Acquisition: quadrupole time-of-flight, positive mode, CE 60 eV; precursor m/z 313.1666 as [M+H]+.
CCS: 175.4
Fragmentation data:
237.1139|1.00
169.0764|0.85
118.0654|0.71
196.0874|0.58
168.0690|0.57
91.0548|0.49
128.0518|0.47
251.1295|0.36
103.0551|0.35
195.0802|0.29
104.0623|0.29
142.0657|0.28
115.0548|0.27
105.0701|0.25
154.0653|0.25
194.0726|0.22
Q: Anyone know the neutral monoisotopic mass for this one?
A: 312.1586
Q: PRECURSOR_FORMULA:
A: C17H21N4O2+
Q: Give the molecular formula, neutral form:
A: C17H20N4O2
Q: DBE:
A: 10
Q: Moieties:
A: alcohol; aniline nitrogen; benzene ring; piperidine; pyrimidine
Q: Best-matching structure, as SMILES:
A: N1(c2ccnc(N3CC(O)CC(O)C3)n2)Cc2ccccc2C1
Q: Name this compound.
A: (3R,5S)-1-[4-(2,3-dihydro-1H-isoindol-2-yl)pyrimidin-2-yl]piperidine-3,5-diol
